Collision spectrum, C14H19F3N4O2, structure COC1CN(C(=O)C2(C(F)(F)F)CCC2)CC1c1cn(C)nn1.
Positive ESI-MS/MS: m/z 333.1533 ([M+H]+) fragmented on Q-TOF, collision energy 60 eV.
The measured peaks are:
123.0424 (7, C5H6F3+), 121.0770 (6), 111.0688 (2), 107.0615 (9), 103.0362 (100, C5H5F2+), 94.0662 (9), 83.0303 (66), 80.0505 (8), 77.0210 (52, C3H3F2+), 75.0052 (5, C3HF2+)
Collision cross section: 166.9
